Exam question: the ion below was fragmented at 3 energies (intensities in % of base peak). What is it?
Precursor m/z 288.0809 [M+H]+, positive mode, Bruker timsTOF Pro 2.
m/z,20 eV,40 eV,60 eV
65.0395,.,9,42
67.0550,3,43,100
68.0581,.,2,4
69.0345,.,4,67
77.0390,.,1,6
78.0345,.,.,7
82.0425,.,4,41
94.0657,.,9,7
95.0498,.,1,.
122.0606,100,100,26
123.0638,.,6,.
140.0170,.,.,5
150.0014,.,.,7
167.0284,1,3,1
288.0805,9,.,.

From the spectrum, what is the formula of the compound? C14H13N3O2S
Enter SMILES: n1cn(Cc2ncc(C3CC3)o2)c(=O)c2scc(C)c12
What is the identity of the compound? 3-[(5-cyclopropyl-1,3-oxazol-2-yl)methyl]-7-methyl-3H,4H-thieno[3,2-d]pyrimidin-4-one
